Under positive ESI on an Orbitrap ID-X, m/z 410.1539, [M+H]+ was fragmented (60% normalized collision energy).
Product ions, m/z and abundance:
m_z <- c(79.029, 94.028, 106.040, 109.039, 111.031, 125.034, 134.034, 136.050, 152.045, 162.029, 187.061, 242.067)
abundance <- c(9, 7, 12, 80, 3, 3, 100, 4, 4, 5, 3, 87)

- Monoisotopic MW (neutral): 409.1474
- Looking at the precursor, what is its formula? C17H19F3N7O2+
- Formula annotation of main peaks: 242.067 C11H8N5O2+; 136.050 C6H6N3O+; 134.034 C6H4N3O+; 109.039 C5H5N2O+; 106.040 C5H4N3+; 94.028 C5H4NO+; 79.029 C4H3N2+
- Looking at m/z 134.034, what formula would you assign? C6H4N3O+
- Mass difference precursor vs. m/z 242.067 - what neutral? C6H11F3N2
- Based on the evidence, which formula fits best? C17H18F3N7O2
- Double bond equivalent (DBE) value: 11
- Substructure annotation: amide; tertiary amine; piperazine; pyrazole; trifluoromethyl
- Elucidated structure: Cc1c(C(=O)N2CCN(CC(F)(F)F)CC2)cnn1-c1nn2cccc2c(=O)[nH]1
